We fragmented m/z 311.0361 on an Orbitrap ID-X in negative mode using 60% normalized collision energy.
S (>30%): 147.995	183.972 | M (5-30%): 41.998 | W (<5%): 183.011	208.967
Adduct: [M-H]-
Formula: C14H14Cl2N2O2
Smiles: C(=O)(NC1(C)CCOC1)c1cc2c(Cl)c(Cl)ccc2[nH]1
